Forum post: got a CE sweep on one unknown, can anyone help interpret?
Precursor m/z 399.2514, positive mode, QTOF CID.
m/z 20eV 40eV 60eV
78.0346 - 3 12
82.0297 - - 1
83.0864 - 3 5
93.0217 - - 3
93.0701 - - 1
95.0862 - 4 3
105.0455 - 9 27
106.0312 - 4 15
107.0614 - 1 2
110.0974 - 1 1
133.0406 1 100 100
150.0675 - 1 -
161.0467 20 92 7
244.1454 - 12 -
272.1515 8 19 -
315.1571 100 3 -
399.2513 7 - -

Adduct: [M+H]+
Fragments: 315.1571 C15H19N6O2+, 272.1515 C14H18N5O+, 161.0467 C7H5N4O+, 78.0346 C5H4N+
Formula: C21H30N6O2
Smiles: n1cc(C(=O)N2CCCCCC(NC(=O)C(C)(C)C(=C)C)C2)cc2nnn(C)c12
Name: 2,2,3-trimethyl-N-(1-{3-methyl-3H-[1,2,3]triazolo[4,5-b]pyridine-6-carbonyl}azocan-3-yl)but-3-enamide
